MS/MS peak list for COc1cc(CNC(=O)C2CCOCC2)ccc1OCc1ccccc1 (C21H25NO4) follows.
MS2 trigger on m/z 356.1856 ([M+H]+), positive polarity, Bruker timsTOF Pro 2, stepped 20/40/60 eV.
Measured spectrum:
strong (>30%): 91.054 [C7H7+]
medium (5-30%): 195.080 [C14H11O+] 227.107 [C15H15O2+]
weak (<5%): 167.086 [C13H11+]
Ion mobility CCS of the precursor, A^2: 196.4
